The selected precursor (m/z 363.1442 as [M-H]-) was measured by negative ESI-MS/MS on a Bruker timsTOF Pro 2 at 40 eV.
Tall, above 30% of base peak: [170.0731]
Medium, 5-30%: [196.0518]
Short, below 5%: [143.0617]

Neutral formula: C18H19F3N4O. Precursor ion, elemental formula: C18H18F3N4O-. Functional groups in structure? urea; benzene ring; pyrrolidine; pyrimidine; trifluoromethyl. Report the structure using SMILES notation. CC1(C)C(C(F)(F)F)CCN1C(=O)Nc1cnc(-c2ccccc2)nc1.
